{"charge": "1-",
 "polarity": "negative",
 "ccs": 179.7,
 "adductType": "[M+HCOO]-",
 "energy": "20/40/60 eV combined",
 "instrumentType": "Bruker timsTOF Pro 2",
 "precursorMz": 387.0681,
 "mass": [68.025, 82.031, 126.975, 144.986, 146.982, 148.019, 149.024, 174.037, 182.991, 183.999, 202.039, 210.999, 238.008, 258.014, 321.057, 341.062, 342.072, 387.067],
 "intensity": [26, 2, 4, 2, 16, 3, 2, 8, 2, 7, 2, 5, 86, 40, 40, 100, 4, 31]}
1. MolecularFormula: C14H13ClF2N4O2
2. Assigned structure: O=C(c1cc(F)c(Cl)cc1F)N1CCC(O)(Cn2ccnn2)C1
